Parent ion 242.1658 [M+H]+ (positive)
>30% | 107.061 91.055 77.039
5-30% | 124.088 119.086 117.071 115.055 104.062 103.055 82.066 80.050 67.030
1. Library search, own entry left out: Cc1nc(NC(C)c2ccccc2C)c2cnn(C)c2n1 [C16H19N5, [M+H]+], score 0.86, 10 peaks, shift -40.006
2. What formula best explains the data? C15H19N3
3. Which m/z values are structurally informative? 91.055 = benzyl/tropylium; 77.039 = phenyl
4. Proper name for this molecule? 4,6-dimethyl-N-[1-(2-methylphenyl)ethyl]pyrimidin-2-amine
5. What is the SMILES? n1c(C)cc(C)nc1NC(C)c1ccccc1C
6. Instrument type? Bruker timsTOF Pro 2
7. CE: 60 eV
8. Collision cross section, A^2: 153.5
